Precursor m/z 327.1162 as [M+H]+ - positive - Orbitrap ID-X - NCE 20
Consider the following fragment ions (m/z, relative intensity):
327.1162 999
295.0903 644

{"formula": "C18H18N2O2S", "smiles": "COCCc1ccc(Oc2ncnc3sc4c(c23)CCC4)cc1"}
